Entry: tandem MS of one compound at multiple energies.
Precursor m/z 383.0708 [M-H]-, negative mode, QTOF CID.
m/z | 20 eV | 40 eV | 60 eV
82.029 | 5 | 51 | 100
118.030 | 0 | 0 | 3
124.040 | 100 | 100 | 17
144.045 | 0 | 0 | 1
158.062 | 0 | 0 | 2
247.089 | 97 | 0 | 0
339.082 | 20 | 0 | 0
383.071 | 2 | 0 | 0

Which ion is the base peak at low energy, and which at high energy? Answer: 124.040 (C6H6NO2-) and 82.029 (C4H4NO-), respectively.
Question: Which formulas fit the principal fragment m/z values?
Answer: 339.082 C15H16FN2O4S-; 247.089 C13H12FN2O2-; 124.040 C6H6NO2-; 82.029 C4H4NO-
Question: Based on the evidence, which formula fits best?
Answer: C16H17FN2O6S
Question: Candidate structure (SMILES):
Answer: O=C(O)C1CS(=O)(=O)CCN1C(=O)C1CC(=O)N(c2ccccc2F)C1
